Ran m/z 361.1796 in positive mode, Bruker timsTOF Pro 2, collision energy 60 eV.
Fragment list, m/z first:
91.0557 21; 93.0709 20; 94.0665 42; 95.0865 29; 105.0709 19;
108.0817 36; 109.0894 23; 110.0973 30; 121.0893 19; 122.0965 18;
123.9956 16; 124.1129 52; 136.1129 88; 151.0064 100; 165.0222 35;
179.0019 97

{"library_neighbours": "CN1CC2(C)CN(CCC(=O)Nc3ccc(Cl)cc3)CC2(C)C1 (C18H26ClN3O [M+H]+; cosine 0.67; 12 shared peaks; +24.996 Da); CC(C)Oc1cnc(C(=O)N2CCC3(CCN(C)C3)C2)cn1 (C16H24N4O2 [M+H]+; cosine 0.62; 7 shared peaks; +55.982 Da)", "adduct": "[M+H]+", "formula": "C19H25ClN4O", "precursor_ion": "C19H26ClN4O+", "fragments": "179.0019 C8H4ClN2O+; 151.0064 C7H4ClN2+; 136.1129 C9H14N+; 124.1129 C8H14N+; 94.0665 C6H8N+", "smiles": "CN1CCCC12CCN(CCC(=O)Nc1ccc(C#N)c(Cl)c1)CC2"}
